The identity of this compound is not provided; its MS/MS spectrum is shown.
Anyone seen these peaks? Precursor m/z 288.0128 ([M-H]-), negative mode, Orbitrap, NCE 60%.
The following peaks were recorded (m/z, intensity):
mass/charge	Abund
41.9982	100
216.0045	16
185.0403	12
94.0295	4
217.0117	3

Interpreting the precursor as [M-H]- gives M = 288.0128 + 1.0073, i.e. 289.0201 Da.
Accurate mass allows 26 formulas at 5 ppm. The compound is C14H8FNO3S (-2.8 ppm, 11 rings plus double bonds).
Fragment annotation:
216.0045 C12H5FOS-, loss of C2H2NO2
185.0403 C12H6FO-, loss of C2HNO2S
41.9982 CNO-, loss of C13H7FO2S; cyanate
Candidate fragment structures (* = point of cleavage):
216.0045 *SC(*)=Cc1ccc(-c2ccc(F)cc2)o1
185.0403 *C(*)=Cc1ccc(-c2ccc(F)cc2)o1
These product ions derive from O=C1NC(=O)C(=Cc2ccc(-c3ccc(F)cc3)o2)S1, molecular formula C14H8FNO3S.
